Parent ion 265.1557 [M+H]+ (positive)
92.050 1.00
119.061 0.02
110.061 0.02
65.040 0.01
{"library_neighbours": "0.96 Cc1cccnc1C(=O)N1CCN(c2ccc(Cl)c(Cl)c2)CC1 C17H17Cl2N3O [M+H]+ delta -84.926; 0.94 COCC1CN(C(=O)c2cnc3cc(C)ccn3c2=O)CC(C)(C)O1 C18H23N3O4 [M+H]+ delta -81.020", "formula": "C14H20N2O3", "fragments": "92.050 C6H6N+", "smiles": "Cc1cccc(C(=O)NC(CC(C)(C)C)C(=O)O)n1", "instrument": "Bruker timsTOF Pro 2", "collision_energy": "60 eV", "ccs": "167.9"}
